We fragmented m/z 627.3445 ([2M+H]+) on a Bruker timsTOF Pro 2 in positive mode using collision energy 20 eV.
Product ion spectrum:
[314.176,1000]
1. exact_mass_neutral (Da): 313.1678
2. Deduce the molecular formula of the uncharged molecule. C19H23NO3
3. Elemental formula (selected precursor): C38H47N2O6+
